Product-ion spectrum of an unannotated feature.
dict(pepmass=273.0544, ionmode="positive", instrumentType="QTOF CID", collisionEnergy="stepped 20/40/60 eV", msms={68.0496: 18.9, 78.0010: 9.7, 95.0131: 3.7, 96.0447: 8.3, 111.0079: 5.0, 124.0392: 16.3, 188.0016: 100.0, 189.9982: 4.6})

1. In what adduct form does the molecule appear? [M+H-H2O]+
2. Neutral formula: C10H14N2O6S
3. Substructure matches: carboxylic acid, amide, sulfonamide, furan
4. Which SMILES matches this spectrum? CNS(=O)(=O)c1ccc(C(=O)NCCCC(=O)O)o1
